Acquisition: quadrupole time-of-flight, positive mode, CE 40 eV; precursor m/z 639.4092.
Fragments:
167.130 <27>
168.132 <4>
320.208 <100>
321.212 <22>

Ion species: [2M+H]+
The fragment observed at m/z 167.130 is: C8H15N4+
Elemental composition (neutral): C16H25N5O2
Compute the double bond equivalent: 7
Identify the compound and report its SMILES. CN(Cc1nnc(C2CC2)n1C)C(=O)C12CNCC1CCOC2
